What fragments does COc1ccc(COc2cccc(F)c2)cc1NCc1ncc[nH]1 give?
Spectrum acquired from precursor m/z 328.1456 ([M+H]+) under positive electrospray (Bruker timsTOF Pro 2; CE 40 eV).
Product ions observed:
[136.0762,100.0]; [122.0602,80.5]; [201.0903,73.0]; [137.0835,40.0]; [81.0447,38.6];
[200.0829,36.3]; [185.0957,30.3]; [121.0526,17.9]; [216.1144,9.0]; [248.1086,7.1];
[134.0603,5.2]; [172.0876,5.2]; [148.0761,4.7]; [184.0872,4.0]; [95.0606,3.0];
[149.0824,2.7]
Collision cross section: 171.7
